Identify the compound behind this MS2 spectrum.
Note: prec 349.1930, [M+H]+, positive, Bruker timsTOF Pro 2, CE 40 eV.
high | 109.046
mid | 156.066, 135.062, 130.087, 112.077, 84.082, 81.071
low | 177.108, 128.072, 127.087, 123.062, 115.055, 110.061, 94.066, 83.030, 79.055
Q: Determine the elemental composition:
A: C19H25FN2O3
Q: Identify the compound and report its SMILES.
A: O=C(O)C1CCN(C(=O)NC(c2cccc(F)c2)C2CCCC2)CC1
